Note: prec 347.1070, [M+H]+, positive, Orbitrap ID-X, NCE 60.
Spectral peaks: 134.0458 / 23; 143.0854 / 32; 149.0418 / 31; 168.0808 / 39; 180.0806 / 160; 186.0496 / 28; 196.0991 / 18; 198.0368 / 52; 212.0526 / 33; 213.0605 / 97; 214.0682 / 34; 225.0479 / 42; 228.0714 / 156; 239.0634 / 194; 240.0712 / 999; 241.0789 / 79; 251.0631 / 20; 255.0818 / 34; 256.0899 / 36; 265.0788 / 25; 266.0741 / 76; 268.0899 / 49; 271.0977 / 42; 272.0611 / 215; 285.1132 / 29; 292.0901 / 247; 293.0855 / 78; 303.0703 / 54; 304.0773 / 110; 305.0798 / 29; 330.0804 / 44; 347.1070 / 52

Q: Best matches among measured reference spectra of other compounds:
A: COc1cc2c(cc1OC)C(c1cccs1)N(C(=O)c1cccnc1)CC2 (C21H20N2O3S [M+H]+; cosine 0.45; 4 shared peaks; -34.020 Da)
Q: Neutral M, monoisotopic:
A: 346.1001
Q: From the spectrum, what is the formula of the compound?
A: C18H14N6S
